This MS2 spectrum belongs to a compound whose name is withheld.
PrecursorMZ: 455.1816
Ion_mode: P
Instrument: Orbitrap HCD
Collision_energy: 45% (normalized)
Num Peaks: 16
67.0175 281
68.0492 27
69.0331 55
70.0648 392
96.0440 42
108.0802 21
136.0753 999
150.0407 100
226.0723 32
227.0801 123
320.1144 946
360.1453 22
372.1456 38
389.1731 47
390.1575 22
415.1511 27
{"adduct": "[M+H]+", "formula": "C25H22N6O3", "smiles": "CC#CC(=O)N1CCC(n2c(=O)n(-c3ccc(Oc4ccccc4)cc3)c3c(N)ncnc32)C1", "name": "Tirabrutinib"}
